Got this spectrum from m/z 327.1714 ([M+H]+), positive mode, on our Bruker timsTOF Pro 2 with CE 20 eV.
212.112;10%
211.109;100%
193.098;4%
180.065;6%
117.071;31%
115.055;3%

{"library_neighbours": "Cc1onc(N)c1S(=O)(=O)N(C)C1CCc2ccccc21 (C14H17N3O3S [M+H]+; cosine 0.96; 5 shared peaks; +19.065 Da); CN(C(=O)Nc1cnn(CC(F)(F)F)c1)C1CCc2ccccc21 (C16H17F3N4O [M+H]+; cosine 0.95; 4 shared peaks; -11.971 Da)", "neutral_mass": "326.1630", "formula": "C19H22N2O3", "fragments": "211.109 C10H15N2O3+; 193.098 C10H13N2O2+; 180.065 C9H10NO3+; 117.071 C9H9+; 115.055 C9H7+", "name": "N-(2,3-dihydro-1H-inden-1-yl)-N-methyl-2-(oxan-4-yl)-1,3-oxazole-4-carboxamide", "smiles": "CN(C(=O)c1coc(C2CCOCC2)n1)C1CCc2ccccc21"}
